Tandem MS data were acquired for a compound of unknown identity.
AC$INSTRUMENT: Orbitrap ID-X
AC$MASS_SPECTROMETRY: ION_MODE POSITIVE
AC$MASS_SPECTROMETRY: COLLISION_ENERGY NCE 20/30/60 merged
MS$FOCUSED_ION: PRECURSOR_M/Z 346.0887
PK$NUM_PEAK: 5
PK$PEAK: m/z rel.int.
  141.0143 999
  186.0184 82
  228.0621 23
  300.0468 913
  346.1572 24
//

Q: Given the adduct [M+H]+, what is the neutral mass? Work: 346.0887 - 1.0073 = 345.0814 Da.
44 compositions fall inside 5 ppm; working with C18H13F2NO4 (+0.5 ppm; RDBE 12).
What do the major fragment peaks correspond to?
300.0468 C16H8F2NO3+, loss of ethanol (C2H6O)
186.0184 C10H4NO3+, loss of C8H10F2O
141.0143 C7H3F2O+, loss of C11H11NO3
Structure: CCOC(=O)c1oc2ccccc2c1NC(=O)c1c(F)cccc1F (C18H13F2NO4).
